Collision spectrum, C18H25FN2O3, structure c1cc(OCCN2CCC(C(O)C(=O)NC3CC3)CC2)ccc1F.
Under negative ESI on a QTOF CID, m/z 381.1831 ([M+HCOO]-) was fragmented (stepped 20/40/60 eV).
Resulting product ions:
91.020, 5; 111.026, 86 = C6H4FO-; 335.178, 100 = C18H24FN2O3-; 335.187, 23
Ion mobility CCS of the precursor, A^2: 198.1
